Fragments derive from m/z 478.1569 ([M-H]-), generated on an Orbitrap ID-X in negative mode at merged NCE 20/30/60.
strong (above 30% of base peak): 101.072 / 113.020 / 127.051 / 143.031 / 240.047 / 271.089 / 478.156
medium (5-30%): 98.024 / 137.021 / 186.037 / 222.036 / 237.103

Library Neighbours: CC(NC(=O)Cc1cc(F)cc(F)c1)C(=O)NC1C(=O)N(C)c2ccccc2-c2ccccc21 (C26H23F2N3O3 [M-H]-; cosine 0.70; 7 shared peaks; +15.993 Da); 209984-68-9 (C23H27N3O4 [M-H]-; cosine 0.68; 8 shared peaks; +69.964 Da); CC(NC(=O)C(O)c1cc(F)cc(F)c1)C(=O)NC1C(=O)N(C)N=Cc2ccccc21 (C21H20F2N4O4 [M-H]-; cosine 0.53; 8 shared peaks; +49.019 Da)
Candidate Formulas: C26H27Cl2N5 (-0.4 ppm), C13H27F6N5O5S (+1.0 ppm), C26H23F2N3O4 (-3.1 ppm); 139 CHNOPSFCl formulas within 5 ppm
Formula: C26H23F2N3O4
Rdbe: 16
Class: Amino acids, peptides, and analogues
Smiles: CC(NC(=O)C(O)c1cc(F)cc(F)c1)C(=O)NC1C(=O)N(C)c2ccccc2-c2ccccc21
